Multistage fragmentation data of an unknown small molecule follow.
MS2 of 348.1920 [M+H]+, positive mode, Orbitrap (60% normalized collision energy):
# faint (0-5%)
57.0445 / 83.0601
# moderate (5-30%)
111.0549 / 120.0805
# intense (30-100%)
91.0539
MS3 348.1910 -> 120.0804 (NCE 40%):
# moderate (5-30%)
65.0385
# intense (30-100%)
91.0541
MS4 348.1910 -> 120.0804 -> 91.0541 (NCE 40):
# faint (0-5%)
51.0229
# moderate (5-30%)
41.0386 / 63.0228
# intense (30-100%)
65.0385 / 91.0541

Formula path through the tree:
C18H26N3O4+ -(C10H16N2O4)-> C8H10N+ -(CH3N)-> C7H7+
FORMULA	C18H25N3O4
SMILES	CCOC(=O)NN=C1CCN(Cc2ccccc2)CC1C(=O)OCC
